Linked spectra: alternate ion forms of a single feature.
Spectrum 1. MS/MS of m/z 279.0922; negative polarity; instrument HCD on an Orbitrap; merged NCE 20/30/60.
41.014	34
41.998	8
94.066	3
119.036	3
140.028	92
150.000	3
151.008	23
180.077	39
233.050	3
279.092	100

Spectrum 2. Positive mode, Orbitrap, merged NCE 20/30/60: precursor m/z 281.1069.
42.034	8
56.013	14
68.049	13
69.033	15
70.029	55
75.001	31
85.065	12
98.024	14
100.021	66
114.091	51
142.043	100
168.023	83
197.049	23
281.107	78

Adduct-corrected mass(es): 280.0995 from 279.0922 as [M-H]-, 280.0996 from 281.1069 as [M+H]+.
Question: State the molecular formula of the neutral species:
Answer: C12H16N4O2S
Question: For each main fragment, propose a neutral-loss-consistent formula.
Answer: from the [M-H]- precursor, 151.008 C5H3N4S-, 150.000 C5H2N4S-, 140.028 C5H6N3S-, 41.998 CNO-, 41.014 CHN2-
Question: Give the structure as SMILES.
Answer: c1(C2CC2)nsc(NC(=O)N2CCC3(O)CC3C2)n1
